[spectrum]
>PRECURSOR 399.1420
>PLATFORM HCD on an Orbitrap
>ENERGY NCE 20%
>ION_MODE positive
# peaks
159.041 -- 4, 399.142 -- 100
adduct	[M+H]+
candidate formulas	C11H23F5N6S2 (+0.4 ppm), C16H31O5PS2 (-0.8 ppm), C21H17F3N4O (-1.8 ppm), C13H24FN4O7P (-4.9 ppm); 79 CHNOPSFCl formulas within 5 ppm
formula	C21H17F3N4O
fragments	159.041 C8H6F3+
smiles	Cc1ccc(-n2ncc3c(=O)n(Cc4cccc(C(F)(F)F)c4)cnc32)c(C)c1
